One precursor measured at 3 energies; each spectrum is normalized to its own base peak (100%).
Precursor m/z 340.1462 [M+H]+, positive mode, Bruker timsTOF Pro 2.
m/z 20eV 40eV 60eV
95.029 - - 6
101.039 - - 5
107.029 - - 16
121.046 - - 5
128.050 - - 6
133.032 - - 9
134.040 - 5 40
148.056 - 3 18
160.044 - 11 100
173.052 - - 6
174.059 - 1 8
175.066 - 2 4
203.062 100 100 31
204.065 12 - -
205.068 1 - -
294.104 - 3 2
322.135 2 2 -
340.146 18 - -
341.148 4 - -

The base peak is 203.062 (C11H8FN2O+) when the collision energy is low and 160.044 (C9H5FN2+) when it is high.
Q: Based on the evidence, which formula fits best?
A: C19H18FN3O2
Q: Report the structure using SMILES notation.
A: CCOc1ccc(NC(=O)c2cc(C)n(-c3ccc(F)cc3)n2)cc1
